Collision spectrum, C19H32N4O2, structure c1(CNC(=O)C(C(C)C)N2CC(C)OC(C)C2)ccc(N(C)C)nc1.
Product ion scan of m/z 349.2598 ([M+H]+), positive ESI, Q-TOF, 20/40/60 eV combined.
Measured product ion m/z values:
large: 135.0923 | medium: 170.1545	94.0655	93.0579	349.2596 | small: 106.0656	107.0734	108.0808	120.0684
